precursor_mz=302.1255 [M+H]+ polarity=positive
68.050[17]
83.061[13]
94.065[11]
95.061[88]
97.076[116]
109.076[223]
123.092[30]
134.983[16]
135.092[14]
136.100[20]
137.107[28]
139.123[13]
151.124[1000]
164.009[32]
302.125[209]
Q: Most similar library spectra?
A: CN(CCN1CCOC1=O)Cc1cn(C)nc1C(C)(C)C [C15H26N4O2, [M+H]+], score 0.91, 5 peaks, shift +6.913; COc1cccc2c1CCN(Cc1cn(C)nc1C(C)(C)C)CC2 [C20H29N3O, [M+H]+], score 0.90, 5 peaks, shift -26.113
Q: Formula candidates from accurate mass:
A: C12H17F2N5S (+3.2 ppm), C9H21FN3O5P (-6.8 ppm), C14H18ClF2N3 (+8.3 ppm); 34 CHNOPSFCl formulas within 10 ppm
Q: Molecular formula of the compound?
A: C12H17F2N5S
Q: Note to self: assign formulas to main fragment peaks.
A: 151.124 C9H15N2+; 97.076 C5H9N2+; 95.061 C5H7N2+
Q: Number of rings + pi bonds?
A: 6
Q: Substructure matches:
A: pyrazole
Q: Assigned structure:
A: Cn1cc(CNc2nnc(C(F)F)s2)c(C(C)(C)C)n1
Q: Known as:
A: N-[(3-tert-butyl-1-methyl-1H-pyrazol-4-yl)methyl]-5-(difluoromethyl)-1,3,4-thiadiazol-2-amine
Q: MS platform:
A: Bruker timsTOF Pro 2
Q: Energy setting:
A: stepped 20/40/60 eV
Q: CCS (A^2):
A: 172.2
